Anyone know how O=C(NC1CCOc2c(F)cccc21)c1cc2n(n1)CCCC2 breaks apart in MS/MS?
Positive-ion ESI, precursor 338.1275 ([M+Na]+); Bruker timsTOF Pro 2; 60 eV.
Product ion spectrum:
strong (>30%): 83.0295 110.0403 180.0462
medium (5-30%): 111.0247 138.0355 139.0379 152.0518 153.0543
